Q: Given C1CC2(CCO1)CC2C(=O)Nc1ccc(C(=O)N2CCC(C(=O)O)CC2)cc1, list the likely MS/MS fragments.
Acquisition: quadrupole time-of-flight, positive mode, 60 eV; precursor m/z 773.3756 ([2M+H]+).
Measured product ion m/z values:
dominant (>30%) at m/z 249.124 [C13H17N2O3+]	258.114 [C15H16NO3+]	387.193 [C21H27N2O5+].
intermediate (5-30%) at m/z 120.045 [C7H6NO+].
minor (<5%) at m/z 139.077 [C8H11O2+].
